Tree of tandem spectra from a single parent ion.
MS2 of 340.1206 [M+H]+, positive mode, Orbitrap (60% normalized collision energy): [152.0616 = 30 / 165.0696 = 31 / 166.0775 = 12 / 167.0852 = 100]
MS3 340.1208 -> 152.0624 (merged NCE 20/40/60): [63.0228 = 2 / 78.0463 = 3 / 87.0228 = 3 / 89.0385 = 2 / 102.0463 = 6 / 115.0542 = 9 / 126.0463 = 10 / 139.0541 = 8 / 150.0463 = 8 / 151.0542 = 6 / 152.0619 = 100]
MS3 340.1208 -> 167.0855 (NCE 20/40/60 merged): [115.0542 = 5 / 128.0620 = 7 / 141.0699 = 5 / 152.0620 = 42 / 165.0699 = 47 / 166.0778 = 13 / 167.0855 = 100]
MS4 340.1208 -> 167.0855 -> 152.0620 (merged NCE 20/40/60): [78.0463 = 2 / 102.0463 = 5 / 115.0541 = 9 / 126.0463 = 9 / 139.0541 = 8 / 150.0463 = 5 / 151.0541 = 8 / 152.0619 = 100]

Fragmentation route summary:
C19H19ClN3O+ -(C6H8ClN3O)-> C13H11+ -(CH3)-> C12H8+
Formula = C19H18ClN3O
Smiles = Cc1c(Cl)c(C(=O)NC(c2ccccc2)c2ccccc2)nn1C
